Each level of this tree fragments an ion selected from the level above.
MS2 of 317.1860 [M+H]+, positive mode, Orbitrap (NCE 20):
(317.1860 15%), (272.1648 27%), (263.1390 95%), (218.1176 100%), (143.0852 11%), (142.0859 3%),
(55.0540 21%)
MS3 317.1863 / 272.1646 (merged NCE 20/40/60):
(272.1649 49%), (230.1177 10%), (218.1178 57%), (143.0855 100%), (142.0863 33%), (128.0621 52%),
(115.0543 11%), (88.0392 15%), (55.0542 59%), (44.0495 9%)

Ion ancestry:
C18H25N2O3+, minus CH3NO gives C17H22NO2+
- Neutral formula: C18H24N2O3
- Identify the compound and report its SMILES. NC(=O)C1(c2ccccc2)CCN(C(=O)COCC2CC2)CC1
